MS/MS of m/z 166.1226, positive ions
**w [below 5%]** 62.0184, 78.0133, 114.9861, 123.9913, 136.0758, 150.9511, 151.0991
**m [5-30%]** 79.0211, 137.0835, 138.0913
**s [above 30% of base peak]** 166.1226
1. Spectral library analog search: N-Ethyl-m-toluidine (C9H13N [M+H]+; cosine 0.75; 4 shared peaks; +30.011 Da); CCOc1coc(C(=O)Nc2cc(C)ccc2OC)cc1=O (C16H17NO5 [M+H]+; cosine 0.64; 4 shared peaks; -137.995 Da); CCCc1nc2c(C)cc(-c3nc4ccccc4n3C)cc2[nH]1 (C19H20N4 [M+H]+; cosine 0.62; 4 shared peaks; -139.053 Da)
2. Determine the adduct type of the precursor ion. [M]+
3. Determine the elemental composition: C10H16NO+
4. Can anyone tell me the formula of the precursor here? C10H16NO+
5. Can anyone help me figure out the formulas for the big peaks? 138.0913 C8H12NO+; 137.0835 C8H11NO+
6. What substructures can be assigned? phenol; quaternary ammonium; benzene ring
7. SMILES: CC[N+](C)(C)c1cccc(O)c1
8. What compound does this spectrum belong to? edrophonium
9. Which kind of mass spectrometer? Orbitrap ID-X
10. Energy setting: NCE 20%
